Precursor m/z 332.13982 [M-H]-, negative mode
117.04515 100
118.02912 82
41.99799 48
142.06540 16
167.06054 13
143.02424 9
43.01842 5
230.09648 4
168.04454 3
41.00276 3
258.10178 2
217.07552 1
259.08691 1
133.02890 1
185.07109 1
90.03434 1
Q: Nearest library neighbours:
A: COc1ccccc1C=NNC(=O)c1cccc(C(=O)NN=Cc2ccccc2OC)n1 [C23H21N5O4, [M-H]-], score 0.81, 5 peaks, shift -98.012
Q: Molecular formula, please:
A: C20H19N3O2
Q: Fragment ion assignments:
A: 118.02912 C7H4NO-, 117.04515 C7H5N2-, 41.99799 CNO-
Q: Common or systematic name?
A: N'-(2-ethoxybenzylidene)-2-methyl-3-quinolinecarbohydrazide
Q: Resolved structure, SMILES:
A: CCOc1ccccc1C=NNC(=O)c1cc2ccccc2nc1C
Q: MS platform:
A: Orbitrap ID-X
Q: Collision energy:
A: 60% (normalized)
